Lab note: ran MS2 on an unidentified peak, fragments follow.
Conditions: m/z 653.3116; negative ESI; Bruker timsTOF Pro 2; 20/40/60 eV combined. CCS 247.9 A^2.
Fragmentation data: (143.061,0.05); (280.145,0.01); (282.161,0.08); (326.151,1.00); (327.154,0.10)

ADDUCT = [2M-H]-
FORMULA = C18H21N3O3
GROUPS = carboxylic acid; amide; benzene ring; piperidine; pyrazole
SMILES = O=C(O)CCC1CCCN(C(=O)c2ccc(-n3cccn3)cc2)C1
